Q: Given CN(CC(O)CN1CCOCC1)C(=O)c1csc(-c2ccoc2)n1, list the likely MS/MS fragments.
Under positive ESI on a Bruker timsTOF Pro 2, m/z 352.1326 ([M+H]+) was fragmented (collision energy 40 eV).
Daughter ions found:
98.0973 (4, C6H12N+), 100.0764 (25, C5H10NO+), 114.0923 (8, C6H12NO+), 126.0923 (37, C7H12NO+), 144.1026 (3, C7H14NO2+), 150.0016 (2, C7H4NOS+), 177.9967 (100, C8H4NO2S+), 221.0386 (15, C10H9N2O2S+), 265.0646 (23, C12H13N2O3S+)
Ion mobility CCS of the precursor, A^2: 181.4
